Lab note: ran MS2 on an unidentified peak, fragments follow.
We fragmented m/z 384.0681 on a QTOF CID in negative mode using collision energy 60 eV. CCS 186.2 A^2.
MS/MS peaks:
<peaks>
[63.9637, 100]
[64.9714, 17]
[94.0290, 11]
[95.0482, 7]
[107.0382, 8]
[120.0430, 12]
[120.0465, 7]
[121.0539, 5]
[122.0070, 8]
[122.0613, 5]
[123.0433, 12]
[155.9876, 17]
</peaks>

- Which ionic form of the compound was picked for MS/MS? [M-H]-
- Formula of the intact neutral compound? C17H20ClNO5S
- Molecular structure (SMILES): CC(C)(C(=O)N1CC2(C1)C(C(=O)O)CCS2(=O)=O)c1cccc(Cl)c1
